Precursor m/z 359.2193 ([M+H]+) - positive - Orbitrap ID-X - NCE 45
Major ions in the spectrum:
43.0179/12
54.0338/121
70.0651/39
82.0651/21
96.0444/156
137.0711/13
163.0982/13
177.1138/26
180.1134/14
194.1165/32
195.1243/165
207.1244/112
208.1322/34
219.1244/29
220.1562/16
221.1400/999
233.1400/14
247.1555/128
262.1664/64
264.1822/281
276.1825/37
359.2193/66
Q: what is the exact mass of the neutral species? 358.2117
Precursor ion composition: C18H27N6O2+
Give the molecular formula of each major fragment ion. 264.1822 C13H22N5O+; 221.1400 C11H17N4O+; 195.1243 C9H15N4O+
m/z 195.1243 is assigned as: C9H15N4O+
Loss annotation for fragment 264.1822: C5H5NO
Composition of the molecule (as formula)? C18H26N6O2
What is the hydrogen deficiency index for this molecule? 9
What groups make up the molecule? tertiary amine; piperazine; morpholine; pyrimidine
Structure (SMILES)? Cc1nc(N2CCOCC2)cc(N2CCN(Cc3cnoc3C)CC2)n1
Compound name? 4-(2-methyl-6-{4-[(5-methyl-1,2-oxazol-4-yl)methyl]piperazin-1-yl}pyrimidin-4-yl)morpholine
